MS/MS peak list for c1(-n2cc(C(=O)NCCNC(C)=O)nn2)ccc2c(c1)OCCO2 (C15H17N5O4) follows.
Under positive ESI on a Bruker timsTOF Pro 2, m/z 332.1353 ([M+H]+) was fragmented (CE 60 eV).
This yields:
tall [30-100%]	121.029 [C7H5O2+]	146.024	174.056
medium [5-30%]	85.076 [C4H9N2+]	93.034 [C6H5O+]	118.029	147.045	148.040
